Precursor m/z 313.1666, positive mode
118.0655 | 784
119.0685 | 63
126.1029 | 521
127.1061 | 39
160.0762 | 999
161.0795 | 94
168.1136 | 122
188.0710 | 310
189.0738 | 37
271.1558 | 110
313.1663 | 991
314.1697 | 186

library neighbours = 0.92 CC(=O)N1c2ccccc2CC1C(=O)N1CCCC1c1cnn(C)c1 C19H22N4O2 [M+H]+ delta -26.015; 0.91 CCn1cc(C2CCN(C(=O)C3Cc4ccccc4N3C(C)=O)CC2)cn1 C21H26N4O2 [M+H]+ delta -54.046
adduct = [M+H]+
formula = C17H20N4O2
fragments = 271.1558 C15H19N4O+, 188.0710 C11H10NO2+, 168.1136 C8H14N3O+, 160.0762 C10H10NO+, 126.1029 C6H12N3+, 118.0655 C8H8N+
neutral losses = C2H2O (ketene) to 271.1558
groups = amide; benzene ring; pyrazole
smiles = N1(C(C)=O)c2ccccc2CC1C(=O)Nc1c(C)cnn1CC
name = (2S)-1-acetyl-N-(1-ethyl-4-methyl-1H-pyrazol-5-yl)-2,3-dihydro-1H-indole-2-carboxamide
instrument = Bruker timsTOF Pro 2
collision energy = 20 eV
ccs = 175.3
